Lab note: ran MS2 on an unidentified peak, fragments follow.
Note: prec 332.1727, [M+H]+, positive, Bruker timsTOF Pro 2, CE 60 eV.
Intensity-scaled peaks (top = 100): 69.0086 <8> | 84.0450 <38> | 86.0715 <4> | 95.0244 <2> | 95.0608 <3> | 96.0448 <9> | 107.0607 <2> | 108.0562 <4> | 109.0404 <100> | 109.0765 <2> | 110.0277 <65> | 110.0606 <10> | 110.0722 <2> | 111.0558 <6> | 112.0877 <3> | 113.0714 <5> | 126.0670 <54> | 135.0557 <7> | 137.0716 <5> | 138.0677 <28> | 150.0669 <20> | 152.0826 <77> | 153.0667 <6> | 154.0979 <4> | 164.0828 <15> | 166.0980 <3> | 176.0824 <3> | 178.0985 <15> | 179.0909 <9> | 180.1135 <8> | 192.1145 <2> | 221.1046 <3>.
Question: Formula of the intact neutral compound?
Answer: C16H21N5O3
Question: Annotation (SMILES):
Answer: CCOc1cc(C)nc(N2CCN(C(=O)c3cc(C)on3)CC2)n1
